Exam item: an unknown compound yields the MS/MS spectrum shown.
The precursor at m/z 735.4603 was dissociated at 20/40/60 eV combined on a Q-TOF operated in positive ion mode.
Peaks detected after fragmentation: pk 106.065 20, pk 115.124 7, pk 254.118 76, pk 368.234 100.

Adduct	[2M+H]+
Formula	C22H29N3O2
Smiles	CCN1CCN(Cc2ccc(NC(=O)CCOc3ccccc3)cc2)CC1
